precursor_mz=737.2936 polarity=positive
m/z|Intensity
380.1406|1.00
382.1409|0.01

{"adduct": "[2M+Na]+", "formula": "C19H23N3O2S", "fragments": "380.1406 C19H23N3NaO2S+", "instrument": "Bruker timsTOF Pro 2", "collision_energy": "60 eV", "ccs": "249.1"}
